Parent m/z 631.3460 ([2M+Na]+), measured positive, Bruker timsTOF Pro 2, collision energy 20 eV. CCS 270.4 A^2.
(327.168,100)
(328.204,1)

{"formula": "C17H24N2O3", "precursor_ion": "C34H48N4NaO6+"}
